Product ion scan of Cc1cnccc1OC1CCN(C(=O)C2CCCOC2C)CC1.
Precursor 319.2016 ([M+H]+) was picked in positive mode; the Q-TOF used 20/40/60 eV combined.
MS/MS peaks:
Abundant (over 30%) | 110.0611 [C6H8NO+]; 84.0815 [C5H10N+]
Less abundant (5 to 30%) | 319.2026 [C18H27N2O3+]; 210.1499 [C12H20NO2+]; 99.0815 [C6H11O+]; 236.1294
Low abundance (up to 5%) | 127.0767 [C7H11O2+]
